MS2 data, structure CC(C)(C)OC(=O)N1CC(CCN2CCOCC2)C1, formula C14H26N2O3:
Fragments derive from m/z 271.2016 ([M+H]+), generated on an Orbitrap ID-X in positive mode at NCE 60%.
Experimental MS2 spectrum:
BIG PEAKS (over 30%) at m/z 100.076, 171.149.
MID-SIZE PEAKS (5 to 30%) at m/z 154.123, 197.129, 215.139.
SMALL PEAKS (up to 5%) at m/z 56.049, 57.070, 70.065, 84.081, 142.123.
